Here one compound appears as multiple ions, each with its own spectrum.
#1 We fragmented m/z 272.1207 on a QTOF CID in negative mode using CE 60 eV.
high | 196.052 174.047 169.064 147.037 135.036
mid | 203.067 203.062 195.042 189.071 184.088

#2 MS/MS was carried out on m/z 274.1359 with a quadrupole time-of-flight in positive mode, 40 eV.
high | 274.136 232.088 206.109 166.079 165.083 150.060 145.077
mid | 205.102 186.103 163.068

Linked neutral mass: 273.1280 from 272.1207 as [M-H]-, 273.1286 from 274.1359 as [M+H]+
{"formula": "C15H16FN3O", "fragments": "from the [M+H]+ precursor, 232.088 C12H11FN3O+, 206.109 C11H13FN3+", "smiles": "c1(C)cc(C)nn1-c1ccc(NC(=O)C2CC2)cc1F"}
